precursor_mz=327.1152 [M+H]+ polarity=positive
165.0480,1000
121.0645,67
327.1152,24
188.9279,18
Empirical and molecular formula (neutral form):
C18H18N2O2S
Which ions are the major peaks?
165.0480 C8H9N2S+; 121.0645 C8H9O+
rdbe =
11
Functional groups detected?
amide; methoxy; benzene ring; thiazole
Inferred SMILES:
c1cc(CCC(=O)Nc2nc3ccc(C)cc3s2)ccc1OC
Which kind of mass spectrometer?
Orbitrap ID-X
Collision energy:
NCE 30%
